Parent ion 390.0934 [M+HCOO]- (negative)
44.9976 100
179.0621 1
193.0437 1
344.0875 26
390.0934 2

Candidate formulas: C17H16FN3O2S (+1.4 ppm), C8H16F5N3O6 (-2.1 ppm), C10H20ClN3O8 (+3.8 ppm), C22H13F2NO (-3.8 ppm), C14H14F3N3O4 (+4.5 ppm); 37 CHNOPSFCl formulas within 5 ppm. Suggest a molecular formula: C17H16FN3O2S. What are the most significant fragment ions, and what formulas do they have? 344.0875 C17H15FN3O2S-. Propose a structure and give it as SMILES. Cc1nc(-c2ccco2)sc1CNC(=O)NCc1ccc(F)cc1. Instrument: Orbitrap ID-X. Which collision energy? NCE 15%.
